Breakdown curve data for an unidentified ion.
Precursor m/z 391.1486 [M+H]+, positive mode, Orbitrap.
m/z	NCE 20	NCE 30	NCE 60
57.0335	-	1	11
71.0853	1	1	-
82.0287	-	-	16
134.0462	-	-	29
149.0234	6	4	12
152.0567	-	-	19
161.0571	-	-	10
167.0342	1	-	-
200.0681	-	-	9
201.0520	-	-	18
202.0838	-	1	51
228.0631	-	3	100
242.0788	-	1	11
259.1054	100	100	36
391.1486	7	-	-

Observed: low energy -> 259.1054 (C10H11N8O+) base peak; high energy -> 228.0631 (C9H6N7O+) base peak.
fragments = 259.1054 C10H11N8O+; 242.0788 C10H8N7O+; 228.0631 C9H6N7O+; 202.0838 C8H8N7+; 134.0462 C5H4N5+; 57.0335 C3H5O+
formula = C15H18N8O5
class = Nucleosides, nucleotides, and analogues / Purine nucleosides
name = Regadenoson
smiles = CNC(=O)c1cnn(-c2nc(N)c3ncn(C4OC(CO)C(O)C4O)c3n2)c1
